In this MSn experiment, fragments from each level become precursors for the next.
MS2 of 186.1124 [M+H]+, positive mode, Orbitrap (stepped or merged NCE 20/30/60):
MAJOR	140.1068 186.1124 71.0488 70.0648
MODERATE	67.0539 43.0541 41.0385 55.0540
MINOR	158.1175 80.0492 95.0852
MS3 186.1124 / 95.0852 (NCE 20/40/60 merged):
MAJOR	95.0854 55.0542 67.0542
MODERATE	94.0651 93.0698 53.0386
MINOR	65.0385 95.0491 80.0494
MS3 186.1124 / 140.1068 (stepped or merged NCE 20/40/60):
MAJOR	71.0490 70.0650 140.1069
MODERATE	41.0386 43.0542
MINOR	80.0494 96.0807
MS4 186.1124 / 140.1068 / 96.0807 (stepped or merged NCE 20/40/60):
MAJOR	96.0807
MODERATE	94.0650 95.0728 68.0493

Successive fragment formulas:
C9H16NO3+, minus C2H5NO3 gives C7H11+
C9H16NO3+, minus CH2O2 gives C8H14NO+, minus C2H4O gives C6H10N+
{"formula": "C9H15NO3", "smiles": "N1CCC(C2CCCO2)C1C(=O)O"}
